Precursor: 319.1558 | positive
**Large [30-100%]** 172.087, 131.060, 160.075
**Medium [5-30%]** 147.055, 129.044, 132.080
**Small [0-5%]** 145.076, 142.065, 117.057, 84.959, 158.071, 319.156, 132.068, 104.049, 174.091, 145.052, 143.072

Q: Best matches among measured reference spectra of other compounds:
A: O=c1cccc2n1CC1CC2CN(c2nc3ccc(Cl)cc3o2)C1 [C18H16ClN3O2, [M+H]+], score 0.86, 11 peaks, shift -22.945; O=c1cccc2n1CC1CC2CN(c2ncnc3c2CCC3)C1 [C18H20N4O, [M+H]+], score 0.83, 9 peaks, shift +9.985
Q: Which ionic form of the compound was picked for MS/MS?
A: [M+H]+
Q: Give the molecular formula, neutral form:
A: C19H18N4O
Q: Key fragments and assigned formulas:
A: 172.087 C10H10N3+; 160.075 C10H10NO+; 145.076 C9H9N2+; 142.065 C10H8N+; 132.080 C9H10N+; 131.060 C8H7N2+; 129.044 C8H5N2+; 117.057 C8H7N+
Q: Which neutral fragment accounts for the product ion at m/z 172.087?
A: C9H9NO
Q: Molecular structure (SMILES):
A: O=c1cccc2n1CC1CC2CN(c2cnc3ccccc3n2)C1
Q: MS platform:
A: Orbitrap ID-X
Q: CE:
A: NCE 60
